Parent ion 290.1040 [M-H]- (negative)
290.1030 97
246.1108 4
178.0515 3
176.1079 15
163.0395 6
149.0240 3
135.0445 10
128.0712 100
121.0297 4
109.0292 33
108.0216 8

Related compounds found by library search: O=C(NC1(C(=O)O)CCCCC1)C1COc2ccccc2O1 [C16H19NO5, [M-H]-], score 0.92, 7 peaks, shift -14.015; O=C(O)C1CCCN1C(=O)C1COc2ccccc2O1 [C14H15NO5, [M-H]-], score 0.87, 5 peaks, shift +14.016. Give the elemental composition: C15H17NO5. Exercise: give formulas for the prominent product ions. 176.1079 C11H14NO-; 135.0445 C8H7O2-; 128.0712 C6H10NO2-; 109.0292 C6H5O2-; 108.0216 C6H4O2-. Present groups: carboxylic acid, amide, benzene ring. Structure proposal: CC(NC(=O)C1COc2ccccc2O1)(C(=O)O)C1CC1. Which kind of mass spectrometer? Bruker timsTOF Pro 2. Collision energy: 20 eV. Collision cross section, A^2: 170.3.
